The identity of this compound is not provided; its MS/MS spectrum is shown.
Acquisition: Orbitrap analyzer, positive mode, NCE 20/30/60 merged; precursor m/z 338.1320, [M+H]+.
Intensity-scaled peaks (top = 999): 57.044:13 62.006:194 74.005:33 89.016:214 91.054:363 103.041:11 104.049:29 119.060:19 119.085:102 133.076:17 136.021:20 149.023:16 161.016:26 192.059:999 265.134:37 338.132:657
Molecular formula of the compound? C19H19N3OS. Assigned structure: CCC(C(=O)N(C)c1nnc(-c2ccccc2)s1)c1ccccc1. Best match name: N-methyl-2-phenyl-N-(5-phenyl-1,3,4-thiadiazol-2-yl)butanamide.
